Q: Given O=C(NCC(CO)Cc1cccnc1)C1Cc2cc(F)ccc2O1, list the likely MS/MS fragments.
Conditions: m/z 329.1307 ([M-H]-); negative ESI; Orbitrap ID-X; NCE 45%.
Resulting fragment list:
tall [over 30%]:
137.041 [C8H6FO-]
medium [5 to 30%]:
162.036 [C9H5FNO-]; 135.025 [C8H4FO-]; 180.047 [C9H7FNO2-]; 163.020 [C9H4FO2-]
short [up to 5%]:
72.045 [C3H6NO-]; 118.066 [C8H8N-]; 41.998 [CNO-]; 165.036 [C9H6FO2-]; 55.019 [C3H3O-]; 134.061 [C8H8NO-]
